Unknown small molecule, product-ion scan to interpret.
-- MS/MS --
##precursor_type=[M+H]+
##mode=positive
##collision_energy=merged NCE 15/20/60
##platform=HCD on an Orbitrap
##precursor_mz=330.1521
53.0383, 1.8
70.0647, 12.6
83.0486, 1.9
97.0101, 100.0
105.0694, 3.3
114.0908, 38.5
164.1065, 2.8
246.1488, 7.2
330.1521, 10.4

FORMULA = C19H23NO2S
SMILES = O=C(CCc1ccccc1)N(Cc1cccs1)C1CCOCC1
